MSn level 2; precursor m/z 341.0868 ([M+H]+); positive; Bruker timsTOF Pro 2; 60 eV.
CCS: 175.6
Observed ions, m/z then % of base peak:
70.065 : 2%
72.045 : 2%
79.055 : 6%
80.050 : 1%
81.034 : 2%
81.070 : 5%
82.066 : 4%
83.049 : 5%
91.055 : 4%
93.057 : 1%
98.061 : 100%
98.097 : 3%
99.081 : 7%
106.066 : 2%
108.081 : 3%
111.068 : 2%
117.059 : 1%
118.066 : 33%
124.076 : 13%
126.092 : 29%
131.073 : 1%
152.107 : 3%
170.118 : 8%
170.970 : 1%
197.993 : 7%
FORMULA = C15H21BrN2O2
SMILES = CC1OCCCC1C(=O)NCCNc1cccc(Br)c1
